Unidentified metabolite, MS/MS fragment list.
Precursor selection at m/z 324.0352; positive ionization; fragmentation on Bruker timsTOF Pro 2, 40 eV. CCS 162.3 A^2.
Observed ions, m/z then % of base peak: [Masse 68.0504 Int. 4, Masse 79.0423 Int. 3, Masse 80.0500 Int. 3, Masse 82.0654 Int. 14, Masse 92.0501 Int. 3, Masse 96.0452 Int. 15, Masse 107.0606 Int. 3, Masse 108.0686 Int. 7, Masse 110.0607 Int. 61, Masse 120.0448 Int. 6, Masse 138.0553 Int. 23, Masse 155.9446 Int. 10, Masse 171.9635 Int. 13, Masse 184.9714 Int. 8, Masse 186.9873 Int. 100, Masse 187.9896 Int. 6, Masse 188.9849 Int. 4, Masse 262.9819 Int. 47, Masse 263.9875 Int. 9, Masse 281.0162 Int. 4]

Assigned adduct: [M+H]+. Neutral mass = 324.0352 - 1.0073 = 323.0279 Da.
Elemental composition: C13H14BrN3O2, +3.0 ppm, RDBE 8.
How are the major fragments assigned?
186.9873 C6H8BrN2+, loss of C7H7NO2
138.0553 C7H8NO2+, loss of C6H7BrN2
110.0607 C6H8NO+, loss of C7H7BrN2O
96.0452 C5H6NO+, loss of C8H9BrN2O
82.0654 C5H8N+, loss of C8H7BrN2O2
Structural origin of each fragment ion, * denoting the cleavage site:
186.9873 *N(C)c1ncccc1Br
138.0553 *C(=O)Cc1c(C)noc1C
110.0607 *Cc1c(C)noc1C
96.0452 *c1c(C)noc1C
Note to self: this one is Cc1noc(C)c1CC(=O)N(C)c1ncccc1Br, C13H14BrN3O2.
